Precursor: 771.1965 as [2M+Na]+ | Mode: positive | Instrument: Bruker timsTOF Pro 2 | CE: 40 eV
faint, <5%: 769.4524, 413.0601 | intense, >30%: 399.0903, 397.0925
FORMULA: C19H19ClN2O4
FRAGMENTS: 397.0925 C19H19ClN2NaO4+
